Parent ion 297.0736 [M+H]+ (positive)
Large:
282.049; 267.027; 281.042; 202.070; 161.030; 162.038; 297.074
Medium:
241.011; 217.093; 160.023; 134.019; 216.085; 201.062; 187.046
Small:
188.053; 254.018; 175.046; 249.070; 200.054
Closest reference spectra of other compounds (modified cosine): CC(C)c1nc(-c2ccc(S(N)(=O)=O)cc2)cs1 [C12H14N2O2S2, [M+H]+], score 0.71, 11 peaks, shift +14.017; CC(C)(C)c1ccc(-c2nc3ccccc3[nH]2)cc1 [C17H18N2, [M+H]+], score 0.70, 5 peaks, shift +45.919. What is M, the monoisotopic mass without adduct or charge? 296.0653. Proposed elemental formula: C13H16N2O2S2. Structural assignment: CC(C)(C)c1nc(-c2ccc(S(N)(=O)=O)cc2)cs1. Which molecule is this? 4-(2-tert-butyl-1,3-thiazol-4-yl)benzene-1-sulfonamide. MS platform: Bruker timsTOF Pro 2. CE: 40 eV. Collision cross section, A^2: 173.8.
